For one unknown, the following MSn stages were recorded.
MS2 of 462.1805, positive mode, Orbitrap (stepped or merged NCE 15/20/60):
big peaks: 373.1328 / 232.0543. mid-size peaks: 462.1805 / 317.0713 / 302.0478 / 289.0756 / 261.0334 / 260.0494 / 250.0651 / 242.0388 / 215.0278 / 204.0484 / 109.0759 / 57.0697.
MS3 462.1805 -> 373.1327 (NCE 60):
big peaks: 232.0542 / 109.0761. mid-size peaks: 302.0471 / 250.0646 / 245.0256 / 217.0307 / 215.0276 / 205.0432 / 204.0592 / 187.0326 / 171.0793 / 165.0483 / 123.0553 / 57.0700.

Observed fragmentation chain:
C21H28N5O5S+ -(C3H7NO2)-> C18H21N4O3S+
1. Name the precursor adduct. [M+H]+
2. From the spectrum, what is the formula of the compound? C21H27N5O5S
3. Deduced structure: Cc1n[nH]c(C)c1Cc1sc2c(c1C(=O)N1CC(O)CO1)c(=O)n(C)c(=O)n2CC(C)C
4. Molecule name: AR-C155858
